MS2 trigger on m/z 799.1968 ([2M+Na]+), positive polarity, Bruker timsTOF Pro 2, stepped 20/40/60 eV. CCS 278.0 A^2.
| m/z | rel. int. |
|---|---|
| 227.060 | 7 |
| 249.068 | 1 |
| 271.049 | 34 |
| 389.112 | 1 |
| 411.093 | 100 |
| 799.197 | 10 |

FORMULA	C20H15F3N2O3
FRAGMENTS	271.049 C12H9FN2NaO3+; 227.060 C11H9FN2NaO+
SMILES	c1(F)ccccc1-n1nc(C(=O)OC(C)c2c(F)cccc2F)c(=O)cc1C
